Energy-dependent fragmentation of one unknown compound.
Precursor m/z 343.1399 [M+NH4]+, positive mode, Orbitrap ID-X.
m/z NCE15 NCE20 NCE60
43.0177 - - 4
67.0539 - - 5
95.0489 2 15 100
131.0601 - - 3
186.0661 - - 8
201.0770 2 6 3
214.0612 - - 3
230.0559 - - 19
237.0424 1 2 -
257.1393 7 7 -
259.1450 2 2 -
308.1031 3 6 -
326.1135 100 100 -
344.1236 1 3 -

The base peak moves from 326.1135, C17H16N3O4+, at the lowest energy to 95.0489, C6H7O+, at the highest.
Formula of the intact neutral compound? C17H15N3O4. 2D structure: Cc1ccc(CC(=O)Nc2cccc(-n3ccc(C(=O)O)n3)c2)o1.
